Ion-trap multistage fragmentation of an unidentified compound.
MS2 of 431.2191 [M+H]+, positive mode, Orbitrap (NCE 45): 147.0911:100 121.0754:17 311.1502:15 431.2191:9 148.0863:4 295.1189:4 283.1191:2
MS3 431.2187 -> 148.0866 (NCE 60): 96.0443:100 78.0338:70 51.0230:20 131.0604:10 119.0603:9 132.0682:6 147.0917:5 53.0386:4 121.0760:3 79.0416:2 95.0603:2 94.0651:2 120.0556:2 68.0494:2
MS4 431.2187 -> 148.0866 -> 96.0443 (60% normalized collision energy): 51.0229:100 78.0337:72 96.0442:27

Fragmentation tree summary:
C24H27N6O2+ -(C16H17N3O2)-> C8H10N3+
- What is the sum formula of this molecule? C24H26N6O2
- Annotation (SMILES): c1(OC)ccc(-c2cc3nc(C)cc(N4CCN(c5ccccn5)CC4)n3n2)cc1OC
